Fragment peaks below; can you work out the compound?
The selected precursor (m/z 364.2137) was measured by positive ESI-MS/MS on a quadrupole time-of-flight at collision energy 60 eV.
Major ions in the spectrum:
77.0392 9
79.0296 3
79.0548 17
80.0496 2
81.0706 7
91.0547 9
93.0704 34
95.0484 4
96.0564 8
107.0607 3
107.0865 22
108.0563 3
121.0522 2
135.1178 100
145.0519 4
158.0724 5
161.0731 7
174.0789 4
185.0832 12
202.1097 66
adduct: [M+H]+
formula: C21H25N5O
smiles: O=C(Nc1cc(C2CC2)nn1-c1ncccn1)C1C2CC3CC(C2)CC1C3
